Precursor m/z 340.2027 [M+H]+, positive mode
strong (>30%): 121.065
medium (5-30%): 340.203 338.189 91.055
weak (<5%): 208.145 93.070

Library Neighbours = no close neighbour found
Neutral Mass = 339.1947
Formula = C20H25N3O2
Fragments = 121.065 C8H9O+; 91.055 C7H7+
Diagnostic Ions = 91.055 = benzyl/tropylium
Rdbe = 10
Groups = lactam, methoxy, secondary amine, benzene ring, pyridine
Smiles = CCN1C(=O)CC(CNCc2ccccc2OC)C1c1cccnc1
Name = (4S,5R)-1-ethyl-4-({[(2-methoxyphenyl)methyl]amino}methyl)-5-(pyridin-3-yl)pyrrolidin-2-one
Instrument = Bruker timsTOF Pro 2
Collision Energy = 20 eV
Ccs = 181.2
